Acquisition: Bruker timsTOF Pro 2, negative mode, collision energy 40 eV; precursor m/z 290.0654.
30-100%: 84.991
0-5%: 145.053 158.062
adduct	[M-H]-
formula	C12H12F3NO4
fragments	84.991 CF3O-
groups	carboxylic acid; amide; benzene ring; trifluoromethyl
smiles	FC(F)(F)Oc1cccc(C(=O)N(C)C(C)C(=O)O)c1
